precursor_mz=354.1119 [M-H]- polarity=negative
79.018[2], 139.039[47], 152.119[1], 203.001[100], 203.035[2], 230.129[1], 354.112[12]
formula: C15H21N3O5S
fragments: 203.001 C7H7O5S-
rdbe: 7
smiles: CCCC(C)c1cc(NS(=O)(=O)c2cc(C(=O)OC)oc2C)n[nH]1
name: methyl 5-methyl-4-{[3-(pentan-2-yl)-1H-pyrazol-5-yl]sulfamoyl}furan-2-carboxylate
instrument: Orbitrap ID-X
collision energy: NCE 30%
